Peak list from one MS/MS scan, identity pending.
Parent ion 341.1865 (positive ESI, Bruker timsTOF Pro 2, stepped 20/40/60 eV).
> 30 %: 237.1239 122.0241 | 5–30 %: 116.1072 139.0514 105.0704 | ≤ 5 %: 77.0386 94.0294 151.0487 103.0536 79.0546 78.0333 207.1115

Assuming [M+H]+, subtracting the adduct gives 341.1865 - 1.0073 = 340.1792 Da for the neutral.
Got 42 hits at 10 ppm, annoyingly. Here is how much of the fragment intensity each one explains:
C20H24N2O3 +1.6 ppm, 100%
C17H25FN2O4 -1.8 ppm, 100%
C15H25ClN6O +4.1 ppm, 100%
Tied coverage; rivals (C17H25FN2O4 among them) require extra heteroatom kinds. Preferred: C20H24N2O3, +1.6 ppm, RDBE 10.
Interpretation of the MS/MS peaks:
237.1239 C12H17N2O3+, loss of C8H8
151.0487 C7H7N2O2+, loss of C13H18O
139.0514 C6H7N2O2+, loss of C14H18O
122.0241 C6H4NO2+, loss of C14H21NO
116.1072 C6H14NO+, loss of C14H11NO2
105.0704 C8H9+, loss of C12H16N2O3
103.0536 C8H7+, loss of C12H18N2O3
94.0294 C5H4NO+, loss of C15H21NO2
77.0386 C6H5+, loss of C14H20N2O3; phenyl
Cleaved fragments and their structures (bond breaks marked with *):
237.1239 *Oc1ccc(C(=O)NCCC2CCCO2)cn1
151.0487 *CNC(=O)c1ccc(O*)nc1
139.0514 *NC(=O)c1ccc(O*)nc1
122.0241 *Oc1ccc(C(*)=O)cn1
The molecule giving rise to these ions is O=C(NCCC1CCCO1)c1ccc(OC(C)c2ccccc2)nc1 (C20H24N2O3).
